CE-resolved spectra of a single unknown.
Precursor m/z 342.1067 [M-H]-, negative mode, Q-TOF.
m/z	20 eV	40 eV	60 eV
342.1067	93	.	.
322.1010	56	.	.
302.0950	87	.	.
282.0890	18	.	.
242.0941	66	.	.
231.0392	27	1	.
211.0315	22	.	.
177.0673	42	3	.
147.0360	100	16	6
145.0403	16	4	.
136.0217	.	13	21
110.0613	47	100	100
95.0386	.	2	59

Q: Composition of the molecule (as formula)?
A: C15H16F3N3O3
Q: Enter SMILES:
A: CCc1nc(C)c(C(=O)NCc2cccnc2OCC(F)(F)F)o1
